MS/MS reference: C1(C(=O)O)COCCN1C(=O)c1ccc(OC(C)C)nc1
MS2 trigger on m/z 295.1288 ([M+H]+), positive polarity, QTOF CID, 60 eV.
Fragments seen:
mz,intensity,formula
122.0241,100,C6H4NO2+
94.0292,58,C5H4NO+
95.0367,28,C5H5NO+
140.0349,26,C6H6NO3+
124.0399,26,C6H6NO2+
78.0344,20,C5H4N+
130.0505,12,C5H8NO3+
86.0605,12,C4H8NO+
106.0298,12,C6H4NO+
106.0650,8,C7H8N+
95.0136,8,C5H3O2+
134.0612,7,C8H8NO+
138.0556,6,
149.0347,6,C7H5N2O2+
114.0557,5,C5H8NO2+
96.0446,4,C5H6NO+
CCS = 172.3
